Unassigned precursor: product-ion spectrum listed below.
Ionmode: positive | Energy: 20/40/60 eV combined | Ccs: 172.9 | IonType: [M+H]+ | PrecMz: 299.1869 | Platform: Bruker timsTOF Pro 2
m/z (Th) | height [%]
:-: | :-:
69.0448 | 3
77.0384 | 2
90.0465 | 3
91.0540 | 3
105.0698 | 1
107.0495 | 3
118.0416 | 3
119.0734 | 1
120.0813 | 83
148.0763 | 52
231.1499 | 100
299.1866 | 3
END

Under [M+H]+, neutral M equals 299.1869 - 1.0073 = 298.1796 Da.
Taking C17H22N4O from the 18 candidates at 10 ppm (+0.9 ppm error, RDBE 9).
Main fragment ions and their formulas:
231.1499 C14H19N2O+, loss of C3H4N2
148.0763 C9H10NO+, loss of C8H13N3
120.0813 C8H10N+, loss of C9H13N3O
107.0495 C7H7O+, loss of C10H16N4
91.0540 C7H7+, loss of C10H16N4O; benzyl/tropylium
90.0465 C7H6+, loss of C10H17N4O
69.0448 C3H5N2+, loss of C14H18N2O
Putative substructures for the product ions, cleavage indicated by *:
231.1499 *C1CCCCN1Cc1ccc(C(=O)NC)cc1
148.0763 *Cc1ccc(C(=O)NC)cc1
107.0495 *C(=O)c1ccc(*)cc1
91.0540 *Cc1ccc(*)cc1
Confirmed: N1(Cc2ccc(C(=O)NC)cc2)CCCCC1c1ncc[nH]1 (C17H22N4O).
The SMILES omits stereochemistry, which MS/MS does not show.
